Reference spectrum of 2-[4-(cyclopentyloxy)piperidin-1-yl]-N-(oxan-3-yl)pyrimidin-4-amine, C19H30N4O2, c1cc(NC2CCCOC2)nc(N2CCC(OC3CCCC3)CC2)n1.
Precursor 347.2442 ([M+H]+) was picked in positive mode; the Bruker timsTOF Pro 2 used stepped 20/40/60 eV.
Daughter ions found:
major [> 30 %]	347.246 [C19H31N4O2+] 261.172 [C14H21N4O+] 207.125 [C10H15N4O+]
moderate [5–30 %]	123.068 [C5H7N4+] 177.115 [C9H13N4+] 149.083 [C7H9N4+] 233.141 [C12H17N4O+]
